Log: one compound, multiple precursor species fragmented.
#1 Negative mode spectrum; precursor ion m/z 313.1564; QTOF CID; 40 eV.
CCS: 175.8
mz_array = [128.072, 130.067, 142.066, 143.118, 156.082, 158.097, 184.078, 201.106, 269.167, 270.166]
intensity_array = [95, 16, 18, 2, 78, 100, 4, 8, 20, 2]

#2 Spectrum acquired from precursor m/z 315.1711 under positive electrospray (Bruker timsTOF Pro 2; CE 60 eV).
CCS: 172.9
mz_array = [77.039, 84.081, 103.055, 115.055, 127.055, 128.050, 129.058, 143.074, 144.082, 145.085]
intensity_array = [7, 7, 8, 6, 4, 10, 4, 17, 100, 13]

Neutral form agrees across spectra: 314.1637 from 313.1564 as [M-H]-; 314.1638 from 315.1711 as [M+H]+.
What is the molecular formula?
C18H22N2O3
Label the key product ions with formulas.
from the [M-H]- precursor, 269.167 C17H21N2O-; 158.097 C11H12N-; 156.082 C11H10N-; 142.066 C10H8N-; 128.072 C6H10NO2-
Putative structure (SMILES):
Cn1cc(CCC(=O)N2CCCC(C(=O)O)C2)c2ccccc21
